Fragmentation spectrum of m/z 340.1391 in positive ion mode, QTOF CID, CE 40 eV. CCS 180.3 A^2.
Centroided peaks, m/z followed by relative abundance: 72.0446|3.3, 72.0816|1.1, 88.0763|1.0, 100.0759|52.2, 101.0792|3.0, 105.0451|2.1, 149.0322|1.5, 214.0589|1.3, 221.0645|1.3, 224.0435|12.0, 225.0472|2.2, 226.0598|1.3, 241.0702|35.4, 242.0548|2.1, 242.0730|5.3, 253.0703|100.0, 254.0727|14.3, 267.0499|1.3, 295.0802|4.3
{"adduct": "[M+H]+", "neutral_losses": "C2H7N (dimethylamine or ethylamine) to 295.0802", "formula": "C15H16F3N5O", "name": "N,N-dimethyl-3-{[2-(pyridin-3-yl)-6-(trifluoromethyl)pyrimidin-4-yl]amino}propanamide", "smiles": "n1cccc(-c2nc(NCCC(=O)N(C)C)cc(C(F)(F)F)n2)c1"}
